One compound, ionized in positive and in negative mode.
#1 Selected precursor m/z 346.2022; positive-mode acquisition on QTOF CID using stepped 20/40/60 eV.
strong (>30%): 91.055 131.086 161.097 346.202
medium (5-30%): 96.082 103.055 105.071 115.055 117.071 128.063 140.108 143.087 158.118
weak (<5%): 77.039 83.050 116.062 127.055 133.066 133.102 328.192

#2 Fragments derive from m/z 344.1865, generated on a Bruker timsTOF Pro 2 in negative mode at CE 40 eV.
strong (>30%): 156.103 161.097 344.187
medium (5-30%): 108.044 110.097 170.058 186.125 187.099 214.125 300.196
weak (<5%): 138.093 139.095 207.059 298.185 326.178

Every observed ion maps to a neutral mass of 345.1949 from 346.2022 as [M+H]+, 345.1938 from 344.1865 as [M-H]-.
FORMULA: C20H27NO4
FRAGMENTS: from the [M-H]- precursor, 300.196 C19H26NO2-; 214.125 C14H16NO-; 161.097 C11H13O-; 156.103 C8H14NO2-; 110.097 C7H12N-
SMILES: O=C(O)CCC1CCCN(C(=O)C2(c3ccccc3)CCOCC2)C1
